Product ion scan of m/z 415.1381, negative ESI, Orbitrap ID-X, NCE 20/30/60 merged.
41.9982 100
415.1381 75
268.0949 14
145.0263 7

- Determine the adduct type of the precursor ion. [M-H]-
- Formulas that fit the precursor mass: C17H33ClO5S2 (-1.0 ppm), C21H19F3N4O2 (-1.5 ppm), C17H25ClN4O6 (-2.1 ppm), C22H24O8 (-4.2 ppm), C10H22ClF5N8O2 (-5.0 ppm); 96 CHNOPSFCl formulas within 5 ppm
- Neutral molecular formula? C21H19F3N4O2
- Give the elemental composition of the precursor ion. C21H18F3N4O2-
- For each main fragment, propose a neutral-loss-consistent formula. 268.0949 C14H13F3NO-, 41.9982 CNO-
- Proposed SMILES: c1cc(-c2noc(C3(NC(=O)c4ccc(C(F)(F)F)cc4)CCCCC3)n2)ccn1
